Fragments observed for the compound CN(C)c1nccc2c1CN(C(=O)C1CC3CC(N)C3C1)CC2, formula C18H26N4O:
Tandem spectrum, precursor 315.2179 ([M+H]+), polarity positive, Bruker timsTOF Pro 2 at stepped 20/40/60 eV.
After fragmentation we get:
high, > 30 %: 161.1078 [C10H13N2+]; 178.1336 [C10H16N3+]; 298.1908 [C18H24N3O+]; 315.2164 [C18H27N4O+] | mid, 5–30 %: 78.0457 [C6H6+]; 91.0591; 112.0874; 130.0654 [C9H8N+]; 132.0792 [C9H10N+]; 140.0494; 142.1226; 147.0928 [C9H11N2+]; 149.1061 [C9H13N2+]; 157.0764 [C10H9N2+]; 159.1500; 204.1142 [C11H14N3O+]; 205.1117; 272.1765 [C16H22N3O+] | low, ≤ 5 %: 141.1154
Collision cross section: 195.7
